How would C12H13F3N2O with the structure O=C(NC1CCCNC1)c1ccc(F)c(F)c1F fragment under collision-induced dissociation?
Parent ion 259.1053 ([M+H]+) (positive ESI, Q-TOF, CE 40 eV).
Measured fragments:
below 5%: 82.0659 | 5-30%: 131.0109, 242.0796 | above 30% of base peak: 84.0814, 159.0065
Collision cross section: 153.8
